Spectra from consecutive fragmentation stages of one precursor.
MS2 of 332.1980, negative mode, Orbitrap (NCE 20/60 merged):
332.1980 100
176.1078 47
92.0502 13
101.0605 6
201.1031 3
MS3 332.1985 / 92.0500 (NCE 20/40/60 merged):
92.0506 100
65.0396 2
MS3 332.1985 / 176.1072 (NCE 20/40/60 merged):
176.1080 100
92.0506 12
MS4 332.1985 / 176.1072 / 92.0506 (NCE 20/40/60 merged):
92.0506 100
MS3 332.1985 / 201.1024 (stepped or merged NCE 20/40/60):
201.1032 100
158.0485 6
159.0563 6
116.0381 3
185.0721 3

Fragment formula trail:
C18H26N3O3-, minus C12H20N2O3 gives C6H6N-
C18H26N3O3-, minus C7H12N2O2 gives C11H14NO-, minus C5H8O gives C6H6N-
C18H26N3O3-, minus C6H13NO2 gives C12H13N2O-
1. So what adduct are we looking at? [M-H]-
2. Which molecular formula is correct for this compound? C18H27N3O3
3. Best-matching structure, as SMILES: CC(C)(C)C(=O)Nc1ccccc1C(=O)NCCN1CCOCC1
